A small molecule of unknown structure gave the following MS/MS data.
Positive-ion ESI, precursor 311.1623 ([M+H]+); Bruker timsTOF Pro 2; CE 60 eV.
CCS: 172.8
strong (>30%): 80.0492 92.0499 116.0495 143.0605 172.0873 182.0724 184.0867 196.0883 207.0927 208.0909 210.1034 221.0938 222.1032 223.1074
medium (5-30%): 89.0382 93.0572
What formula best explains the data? C16H18N6O. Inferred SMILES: COC1CN(c2nc3c(cc2C#N)CCC3)CC1c1c[nH]nn1.
